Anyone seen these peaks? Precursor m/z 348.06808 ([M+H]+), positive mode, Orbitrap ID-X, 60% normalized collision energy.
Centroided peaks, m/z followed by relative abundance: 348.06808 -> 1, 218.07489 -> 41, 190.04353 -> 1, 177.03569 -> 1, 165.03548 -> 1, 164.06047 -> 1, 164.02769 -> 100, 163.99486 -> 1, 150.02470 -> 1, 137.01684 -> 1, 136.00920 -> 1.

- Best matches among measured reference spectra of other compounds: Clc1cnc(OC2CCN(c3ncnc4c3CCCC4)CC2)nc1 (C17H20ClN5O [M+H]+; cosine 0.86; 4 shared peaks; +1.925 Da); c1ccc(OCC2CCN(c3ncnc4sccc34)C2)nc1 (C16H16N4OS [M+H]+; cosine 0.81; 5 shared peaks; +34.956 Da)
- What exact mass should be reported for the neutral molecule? 347.0608
- What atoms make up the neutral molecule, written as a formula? C15H14ClN5OS
- Annotated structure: Clc1cnc(OC2CCN(c3nc4cnccc4s3)CC2)nc1
